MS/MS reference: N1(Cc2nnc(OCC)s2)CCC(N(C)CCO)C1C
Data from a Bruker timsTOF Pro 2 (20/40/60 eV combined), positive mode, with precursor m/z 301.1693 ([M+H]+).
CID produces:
m/e & INTENSITY & Annotation \\
68.050 & 31 & C4H6N+ \\
81.057 & 26 & C5H7N+ \\
82.065 & 28 & C5H8N+ \\
84.081 & 45 & C5H10N+ \\
86.060 & 208 & C4H8NO+ \\
86.096 & 22 & C5H12N+ \\
88.076 & 68 & C4H10NO+ \\
96.081 & 523 & C6H10N+ \\
98.097 & 61 & C6H12N+ \\
100.076 & 38 & C5H10NO+ \\
114.091 & 144 & C6H12NO+ \\
114.997 & 42 & C3H3N2OS+ \\
125.107 & 27 & C7H13N2+ \\
128.107 & 124 & C7H14NO+ \\
143.118 & 67 & C7H15N2O+ \\
156.126 & 74 & C8H16N2O+ \\
171.150 & 1000 & C9H19N2O+ \\
198.070 & 89 & C8H12N3OS+ \\
226.101 & 201 & C10H16N3OS+ \\
301.170 & 366 & C13H25N4O2S+ \\
Collision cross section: 166.6
